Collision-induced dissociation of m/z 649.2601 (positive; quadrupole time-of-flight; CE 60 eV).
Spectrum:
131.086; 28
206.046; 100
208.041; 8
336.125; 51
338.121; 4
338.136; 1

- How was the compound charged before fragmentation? [2M+Na]+
- Elemental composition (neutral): C15H23NO4S
- Exercise: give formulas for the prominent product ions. 336.125 C15H23NNaO4S+; 208.041 C8H11NNaO2S+; 206.046 C5H13NNaO4S+; 131.086 C10H11+
- Report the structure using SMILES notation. COCC(CS(=O)(=O)NC1CCCc2ccccc21)OC
